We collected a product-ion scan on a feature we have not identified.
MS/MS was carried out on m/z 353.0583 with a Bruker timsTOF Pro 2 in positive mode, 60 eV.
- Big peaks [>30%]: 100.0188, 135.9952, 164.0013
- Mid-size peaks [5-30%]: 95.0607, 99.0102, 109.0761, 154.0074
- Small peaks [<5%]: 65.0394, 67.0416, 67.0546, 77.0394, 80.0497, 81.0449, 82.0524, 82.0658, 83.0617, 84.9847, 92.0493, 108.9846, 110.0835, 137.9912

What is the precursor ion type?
[M+H]+
Predicted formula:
C13H13ClN6O2S
What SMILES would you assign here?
N#Cc1ccc(S(=O)(=O)NC2CCc3nnnn3CC2)cc1Cl
Record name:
3-chloro-4-cyano-N-{5H,6H,7H,8H,9H-[1,2,3,4]tetrazolo[1,5-a]azepin-7-yl}benzene-1-sulfonamide
